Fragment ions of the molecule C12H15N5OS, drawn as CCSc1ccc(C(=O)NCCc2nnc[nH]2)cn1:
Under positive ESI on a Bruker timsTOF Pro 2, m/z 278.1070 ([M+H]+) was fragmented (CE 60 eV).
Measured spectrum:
>30%: 110.006 [C5H4NS+], 82.995
5-30%: 138.001 [C6H4NOS+], 105.057, 104.050, 78.034 [C5H4N+], 77.039, 68.979
<5%: 166.034 [C8H8NOS+], 138.035, 111.014 [C5H5NS+], 96.056 [C4H6N3+], 78.047
